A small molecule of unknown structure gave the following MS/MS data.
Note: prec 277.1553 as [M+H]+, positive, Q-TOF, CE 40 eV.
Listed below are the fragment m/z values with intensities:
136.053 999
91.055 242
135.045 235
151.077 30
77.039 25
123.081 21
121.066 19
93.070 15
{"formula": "C15H20N2O3", "smiles": "COc1cccc(CNc2cc(C(C)C)on2)c1OC"}
